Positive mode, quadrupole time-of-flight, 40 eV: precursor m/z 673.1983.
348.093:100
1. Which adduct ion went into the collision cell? [2M+Na]+
2. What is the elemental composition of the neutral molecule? C15H14F3N3O2
3. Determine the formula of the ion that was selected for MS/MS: C30H28F6N6NaO4+
